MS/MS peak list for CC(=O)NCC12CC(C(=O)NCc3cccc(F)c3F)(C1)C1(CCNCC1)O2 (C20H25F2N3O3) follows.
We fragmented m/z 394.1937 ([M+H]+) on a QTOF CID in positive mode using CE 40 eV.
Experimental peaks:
288.121=492
205.134=205
180.103=253
174.092=933
162.093=1000
148.113=185
146.097=560
145.066=176
134.097=348
127.037=434
119.086=528
117.071=258
Collision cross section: 193.9
